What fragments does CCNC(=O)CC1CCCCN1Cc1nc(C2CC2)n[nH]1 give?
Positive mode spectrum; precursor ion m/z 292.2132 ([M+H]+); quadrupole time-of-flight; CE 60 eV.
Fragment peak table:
over 30% at m/z 122.0715 [C6H8N3+]; 96.0810 [C6H10N+]; 68.0497 [C4H6N+]; 84.0811 [C5H10N+].
5 to 30% at m/z 82.0653 [C5H8N+]; 205.1444 [C11H17N4+]; 83.0727 [C5H9N+]; 110.0713 [C5H8N3+].
Ion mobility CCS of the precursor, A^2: 173.2
